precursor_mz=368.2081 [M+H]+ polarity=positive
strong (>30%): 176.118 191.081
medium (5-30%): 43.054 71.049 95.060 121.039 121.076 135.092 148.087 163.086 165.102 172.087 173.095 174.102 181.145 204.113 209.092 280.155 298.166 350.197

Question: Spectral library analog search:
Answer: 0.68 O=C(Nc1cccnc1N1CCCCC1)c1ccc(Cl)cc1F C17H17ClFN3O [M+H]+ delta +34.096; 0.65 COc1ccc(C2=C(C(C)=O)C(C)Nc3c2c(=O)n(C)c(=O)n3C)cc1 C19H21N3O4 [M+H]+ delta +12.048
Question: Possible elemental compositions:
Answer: C20H25N5O2 (0.0 ppm), C20H33NOS2 (+1.3 ppm), C15H26ClN9 (+2.3 ppm); 18 CHNOPSFCl formulas within 5 ppm
Question: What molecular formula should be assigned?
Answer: C20H25N5O2
Question: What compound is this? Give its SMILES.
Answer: CC(C)C(=O)Nc1cc(C(=O)Nc2cccnc2N2CCCCC2)ccn1
Question: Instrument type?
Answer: Orbitrap ID-X
Question: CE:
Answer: NCE 45%
